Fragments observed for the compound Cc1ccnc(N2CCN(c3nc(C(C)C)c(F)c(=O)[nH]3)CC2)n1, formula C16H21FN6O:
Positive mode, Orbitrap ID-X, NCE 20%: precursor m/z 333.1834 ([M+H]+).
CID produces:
136.0863	14
137.0703	4
198.1031	5
333.1829	100
